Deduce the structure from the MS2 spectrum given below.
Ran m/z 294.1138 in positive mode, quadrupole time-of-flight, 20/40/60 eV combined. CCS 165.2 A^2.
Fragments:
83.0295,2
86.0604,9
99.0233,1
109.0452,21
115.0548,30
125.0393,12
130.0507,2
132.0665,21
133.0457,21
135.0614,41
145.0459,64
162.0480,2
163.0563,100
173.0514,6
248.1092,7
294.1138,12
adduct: [M+H]+
neutral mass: 293.1063
diagnostic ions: 109.0452 = fluorobenzyl
formula: C15H16FNO4
rdbe: 8
smiles: O=C(O)C1CN(C(=O)C2CC2c2cccc(F)c2)CCO1
